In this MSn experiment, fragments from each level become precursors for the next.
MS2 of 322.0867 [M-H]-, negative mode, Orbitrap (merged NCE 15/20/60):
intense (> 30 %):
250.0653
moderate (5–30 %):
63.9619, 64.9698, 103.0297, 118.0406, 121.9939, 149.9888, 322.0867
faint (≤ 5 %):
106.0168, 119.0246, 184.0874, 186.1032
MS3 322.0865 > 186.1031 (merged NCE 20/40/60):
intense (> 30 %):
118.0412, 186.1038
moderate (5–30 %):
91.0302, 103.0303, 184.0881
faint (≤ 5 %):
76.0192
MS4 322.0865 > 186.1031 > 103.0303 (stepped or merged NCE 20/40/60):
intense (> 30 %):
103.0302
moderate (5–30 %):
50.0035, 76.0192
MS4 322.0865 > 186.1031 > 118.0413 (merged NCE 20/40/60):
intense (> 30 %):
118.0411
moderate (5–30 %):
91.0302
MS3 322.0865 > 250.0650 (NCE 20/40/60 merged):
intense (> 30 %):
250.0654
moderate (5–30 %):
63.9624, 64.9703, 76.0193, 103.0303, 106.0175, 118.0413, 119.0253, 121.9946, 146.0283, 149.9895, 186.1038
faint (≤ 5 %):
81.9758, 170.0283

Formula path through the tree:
C14H16N3O4S- -(C3H4O2)-> C11H12N3O2S-
Q: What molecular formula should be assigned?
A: C14H17N3O4S
Q: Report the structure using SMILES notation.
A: N#Cc1cncc(S(=O)(=O)N(CCC(=O)O)C2CCCC2)c1
